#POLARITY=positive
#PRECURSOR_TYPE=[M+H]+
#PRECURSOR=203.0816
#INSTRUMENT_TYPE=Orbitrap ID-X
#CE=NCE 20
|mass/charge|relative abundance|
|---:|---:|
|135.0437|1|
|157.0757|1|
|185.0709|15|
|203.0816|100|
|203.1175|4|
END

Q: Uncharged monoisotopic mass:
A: 202.0742
Q: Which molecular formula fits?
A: C11H10N2O2
Q: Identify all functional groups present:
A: carboxylic acid, benzene ring, pyrazole
Q: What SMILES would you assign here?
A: Cc1c(-c2ccccc2)n[nH]c1C(=O)O
